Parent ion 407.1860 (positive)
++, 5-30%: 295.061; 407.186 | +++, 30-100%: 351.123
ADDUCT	[M+H]+
NEUTRAL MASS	406.1780
FORMULA	C25H26O5
FRAGMENTS	351.123 C21H19O5+; 295.061 C17H11O5+
RDBE	13
CLASS	Isoflav-2-enes
GROUPS	phenol; benzene ring; prenyl
NAME	isolupalbigenin
SMILES	CC(C)=CCc1cc(-c2coc3c(CC=C(C)C)c(O)cc(O)c3c2=O)ccc1O
MAIN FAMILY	Fabaceae
INSTRUMENT	Orbitrap ID-X
COLLISION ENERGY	20% (normalized)
